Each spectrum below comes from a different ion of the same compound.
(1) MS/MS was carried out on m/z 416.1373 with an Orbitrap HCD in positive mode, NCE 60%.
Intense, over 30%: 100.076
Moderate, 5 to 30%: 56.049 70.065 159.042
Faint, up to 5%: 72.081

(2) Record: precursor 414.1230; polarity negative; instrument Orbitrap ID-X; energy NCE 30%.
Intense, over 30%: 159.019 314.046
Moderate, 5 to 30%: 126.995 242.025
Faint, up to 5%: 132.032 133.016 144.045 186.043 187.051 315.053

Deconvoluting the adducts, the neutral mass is 415.1300 from 416.1373 as [M+H]+, 415.1303 from 414.1230 as [M-H]-.
Deduce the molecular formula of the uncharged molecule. C21H22ClN3O4
Exercise: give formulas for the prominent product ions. from the [M+H]+ precursor, 159.042 C8H5N3O+; 100.076 C5H10NO+; 72.081 C4H10N+; 70.065 C4H8N+; 56.049 C3H6N+
Annotation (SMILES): CC(Oc1ccccc1Cl)C(=O)Nc1ccc2onc(CN3CCOCC3)c2c1
